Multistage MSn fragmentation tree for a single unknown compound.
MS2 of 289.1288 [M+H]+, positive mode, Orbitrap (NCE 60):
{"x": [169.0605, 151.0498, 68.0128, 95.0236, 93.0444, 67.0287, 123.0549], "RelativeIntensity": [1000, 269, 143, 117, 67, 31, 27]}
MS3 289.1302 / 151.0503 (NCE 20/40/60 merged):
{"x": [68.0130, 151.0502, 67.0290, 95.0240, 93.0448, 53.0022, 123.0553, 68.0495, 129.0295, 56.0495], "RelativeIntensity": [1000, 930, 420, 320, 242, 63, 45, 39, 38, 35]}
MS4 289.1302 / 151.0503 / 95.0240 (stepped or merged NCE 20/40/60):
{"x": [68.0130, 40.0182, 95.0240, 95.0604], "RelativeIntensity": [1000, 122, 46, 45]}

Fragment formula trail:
C14H17N4O3+, minus C7H10N2O gives C7H7N2O2+, minus C3H4O gives C4H3N2O+
1. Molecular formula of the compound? C14H16N4O3
2. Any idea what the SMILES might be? c1ccc(N(C)C(=O)c2cc3n(n2)CCCO3)c(OC)n1
